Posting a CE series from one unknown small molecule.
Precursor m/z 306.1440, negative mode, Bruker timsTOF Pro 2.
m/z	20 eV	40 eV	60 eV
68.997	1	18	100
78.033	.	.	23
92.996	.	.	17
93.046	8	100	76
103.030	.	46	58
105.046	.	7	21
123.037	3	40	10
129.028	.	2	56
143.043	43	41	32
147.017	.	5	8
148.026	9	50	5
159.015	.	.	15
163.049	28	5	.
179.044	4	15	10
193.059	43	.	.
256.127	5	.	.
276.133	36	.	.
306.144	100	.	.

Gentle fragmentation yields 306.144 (C13H19F3N3O2-) as the main ion, while stronger fragmentation makes 68.997 (CF3-) the main ion.
- The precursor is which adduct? [M-H]-
- Base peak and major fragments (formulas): 276.133 C12H17F3N3O-; 193.059 C7H8F3N2O-; 179.044 C6H6F3N2O-; 163.049 C6H6F3N2-; 148.026 C5H3F3N2-; 143.043 C6H5F2N2-; 105.046 C6H5N2-; 103.030 C6H3N2-
- Give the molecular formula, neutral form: C13H20F3N3O2
- Translate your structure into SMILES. CC(C)(CC)NC(=O)Cn1cc(CCO)c(C(F)(F)F)n1
